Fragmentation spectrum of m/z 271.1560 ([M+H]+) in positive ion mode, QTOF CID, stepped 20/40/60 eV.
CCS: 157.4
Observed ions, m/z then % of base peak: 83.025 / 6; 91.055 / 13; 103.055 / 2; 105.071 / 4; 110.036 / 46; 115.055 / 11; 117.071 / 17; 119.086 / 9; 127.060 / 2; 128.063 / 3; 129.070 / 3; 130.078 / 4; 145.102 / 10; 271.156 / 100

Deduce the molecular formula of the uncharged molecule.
C15H18N4O
Deduced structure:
Cn1cnc(C(=O)N2CCCc3ccccc3CC2)n1
